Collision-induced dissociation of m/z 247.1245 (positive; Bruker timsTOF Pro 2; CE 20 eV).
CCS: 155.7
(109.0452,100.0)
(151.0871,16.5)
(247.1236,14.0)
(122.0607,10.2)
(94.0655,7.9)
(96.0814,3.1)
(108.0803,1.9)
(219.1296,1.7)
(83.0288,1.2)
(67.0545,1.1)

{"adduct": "[M+H]+", "candidate_formulas": "C6H17ClF2N6 (+0.4 ppm), C14H15FN2O (+1.6 ppm), C13H20ClFO (-5.9 ppm), C8H17F3N2O3 (-7.7 ppm), C7H12F2N8 (+7.8 ppm); 12 CHNOPSFCl formulas within 10 ppm", "formula": "C14H15FN2O", "fragments": "151.0871 C8H11N2O+, 122.0607 C7H8NO+, 109.0452 C7H6F+, 96.0814 C6H10N+, 94.0655 C6H8N+", "smiles": "Fc1ccccc1CNC(=O)C1(C#N)CCCC1"}
